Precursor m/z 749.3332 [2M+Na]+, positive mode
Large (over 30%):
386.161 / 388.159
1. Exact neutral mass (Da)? 363.1714
2. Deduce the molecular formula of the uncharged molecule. C19H26ClN3O2
3. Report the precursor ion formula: C38H52Cl2N6NaO4+
4. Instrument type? Bruker timsTOF Pro 2
5. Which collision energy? 40 eV
6. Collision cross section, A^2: 268.5
